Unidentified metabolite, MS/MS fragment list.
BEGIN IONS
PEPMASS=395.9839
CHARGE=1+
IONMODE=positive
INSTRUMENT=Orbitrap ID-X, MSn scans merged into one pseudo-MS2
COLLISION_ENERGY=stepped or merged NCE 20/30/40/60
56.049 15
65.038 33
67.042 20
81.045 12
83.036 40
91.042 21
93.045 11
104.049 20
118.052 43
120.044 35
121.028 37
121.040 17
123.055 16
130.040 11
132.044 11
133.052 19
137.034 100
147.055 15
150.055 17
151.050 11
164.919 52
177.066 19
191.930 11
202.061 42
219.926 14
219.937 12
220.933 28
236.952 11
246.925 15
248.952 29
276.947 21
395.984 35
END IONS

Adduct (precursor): [M+H]+. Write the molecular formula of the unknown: C14H10IN3O3. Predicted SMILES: N#Cc1ccccc1OCC(=O)NN=Cc1ccc(I)o1.
